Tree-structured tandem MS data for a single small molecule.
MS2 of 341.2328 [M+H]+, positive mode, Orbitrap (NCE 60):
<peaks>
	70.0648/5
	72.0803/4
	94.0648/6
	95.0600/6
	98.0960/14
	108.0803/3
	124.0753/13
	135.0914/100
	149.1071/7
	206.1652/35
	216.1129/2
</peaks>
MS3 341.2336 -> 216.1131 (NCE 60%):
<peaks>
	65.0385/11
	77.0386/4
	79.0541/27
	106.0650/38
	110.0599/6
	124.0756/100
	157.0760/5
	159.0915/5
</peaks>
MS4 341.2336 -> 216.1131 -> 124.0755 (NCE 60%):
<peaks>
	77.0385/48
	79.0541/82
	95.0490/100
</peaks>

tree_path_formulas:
C20H29N4O+ -(C8H15N)-> C12H14N3O+ -(C5H4N2)-> C7H10NO+
{"formula": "C20H28N4O", "smiles": "CCC(C(=O)Nc1ccc(C)cc1)N1CCC(c2ccn(C)n2)CC1"}
